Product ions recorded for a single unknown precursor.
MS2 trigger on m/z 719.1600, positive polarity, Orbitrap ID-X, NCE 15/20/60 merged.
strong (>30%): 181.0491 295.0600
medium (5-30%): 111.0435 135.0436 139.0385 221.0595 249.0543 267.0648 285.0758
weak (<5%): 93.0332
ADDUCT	[M+H]+
NEUTRAL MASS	718.1534
FORMULA	C36H30O16
SMILES	O=C(OC(Cc1ccc(O)c(O)c1)C(=O)O)C1=Cc2cc(O)c(O)cc2C(c2ccc(O)c(O)c2)C1C(=O)OC(Cc1ccc(O)c(O)c1)C(=O)O
NAME	Rabdosiin
